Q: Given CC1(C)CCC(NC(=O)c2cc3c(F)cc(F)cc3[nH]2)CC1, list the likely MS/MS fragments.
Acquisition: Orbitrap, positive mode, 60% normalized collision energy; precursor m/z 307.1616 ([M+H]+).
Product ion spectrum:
Mass,Rel. Int.
69.070,100
154.046,90
180.026,53
55.054,19
127.036,15
41.039,11
152.031,6
44.013,5
